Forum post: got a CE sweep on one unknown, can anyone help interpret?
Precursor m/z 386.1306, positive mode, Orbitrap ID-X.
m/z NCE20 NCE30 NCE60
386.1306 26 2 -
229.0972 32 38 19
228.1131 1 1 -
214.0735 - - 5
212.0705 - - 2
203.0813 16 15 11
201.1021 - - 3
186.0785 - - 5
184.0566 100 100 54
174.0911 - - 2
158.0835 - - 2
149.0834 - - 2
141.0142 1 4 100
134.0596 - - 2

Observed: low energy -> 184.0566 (C9H8F2NO+) base peak; high energy -> 141.0142 (C7H3F2O+) base peak.
adduct: [M+H]+
formula: C20H17F2N3O3
smiles: COc1ccc(-c2ccc(=O)n(CCNC(=O)c3c(F)cccc3F)n2)cc1
